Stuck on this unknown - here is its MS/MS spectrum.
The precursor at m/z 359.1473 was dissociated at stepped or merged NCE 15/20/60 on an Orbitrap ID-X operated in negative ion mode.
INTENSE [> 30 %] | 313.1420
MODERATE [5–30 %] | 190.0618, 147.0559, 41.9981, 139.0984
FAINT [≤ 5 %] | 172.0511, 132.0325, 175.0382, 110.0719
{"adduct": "[M+HCOO]-", "diagnostic_ions": "41.9981 = cyanate", "formula": "C15H18N6O2", "smiles": "CC(C)c1n[nH]c(CNC(=O)c2ccc3[nH]c(=O)n(C)c3c2)n1"}
